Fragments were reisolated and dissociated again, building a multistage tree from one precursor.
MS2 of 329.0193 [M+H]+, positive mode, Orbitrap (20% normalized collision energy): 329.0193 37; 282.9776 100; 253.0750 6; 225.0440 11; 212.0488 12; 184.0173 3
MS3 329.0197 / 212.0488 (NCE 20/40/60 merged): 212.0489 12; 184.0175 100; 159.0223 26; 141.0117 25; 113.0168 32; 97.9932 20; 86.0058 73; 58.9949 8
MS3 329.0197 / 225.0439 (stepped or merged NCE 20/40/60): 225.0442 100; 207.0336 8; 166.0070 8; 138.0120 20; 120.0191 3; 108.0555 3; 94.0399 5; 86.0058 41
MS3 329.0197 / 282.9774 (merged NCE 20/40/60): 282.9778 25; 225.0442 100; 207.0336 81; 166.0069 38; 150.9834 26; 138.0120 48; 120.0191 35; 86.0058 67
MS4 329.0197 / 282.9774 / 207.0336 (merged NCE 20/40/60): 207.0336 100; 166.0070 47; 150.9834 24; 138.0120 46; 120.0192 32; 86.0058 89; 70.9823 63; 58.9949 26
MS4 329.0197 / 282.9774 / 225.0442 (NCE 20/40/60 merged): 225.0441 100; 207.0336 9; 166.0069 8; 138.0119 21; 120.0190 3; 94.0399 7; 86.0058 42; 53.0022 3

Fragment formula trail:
C11H13N4O2S3+, minus C2H6O gives C9H7N4OS3+
1. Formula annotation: C11H12N4O2S3
2. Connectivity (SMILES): CCOC(=O)c1cnc(SC)nc1Sc1nnc(C)s1
3. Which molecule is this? ethyl 2-(methylsulfanyl)-4-[(5-methyl-1,3,4-thiadiazol-2-yl)sulfanyl]-5-pyrimidinecarboxylate
